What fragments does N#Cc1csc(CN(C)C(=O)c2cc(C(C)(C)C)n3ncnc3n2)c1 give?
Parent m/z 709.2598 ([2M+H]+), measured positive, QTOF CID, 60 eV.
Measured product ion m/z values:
122.0069; 190
177.1143; 75
355.1334; 999
CCS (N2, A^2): 258.9
